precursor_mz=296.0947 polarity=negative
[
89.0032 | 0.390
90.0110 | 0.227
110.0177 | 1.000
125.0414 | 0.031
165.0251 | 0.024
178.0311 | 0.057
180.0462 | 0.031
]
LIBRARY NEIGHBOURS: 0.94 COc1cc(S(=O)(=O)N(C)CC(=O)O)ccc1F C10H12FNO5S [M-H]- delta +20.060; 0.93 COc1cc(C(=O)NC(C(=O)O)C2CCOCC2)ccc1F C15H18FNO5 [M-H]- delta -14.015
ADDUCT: [M-H]-
CANDIDATE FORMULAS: C14H16FNO5 (+2.4 ppm), C7H14ClF2N9 (-3.0 ppm), C10H21ClN3O3P (+3.6 ppm), C17H16ClN3 (-4.4 ppm), C17H15NO4 (+6.3 ppm); 32 CHNOPSFCl formulas within 10 ppm
FORMULA: C14H16FNO5
FRAGMENTS: 180.0462 C9H7FNO2-, 178.0311 C9H5FNO2-, 125.0414 C7H6FO-, 110.0177 C6H3FO-, 90.0110 C6H2O-, 89.0032 C6HO-
SMILES: COc1cc(C(=O)N2CCOCC2CC(=O)O)ccc1F
INSTRUMENT: Bruker timsTOF Pro 2
COLLISION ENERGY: 60 eV
CCS: 165.0
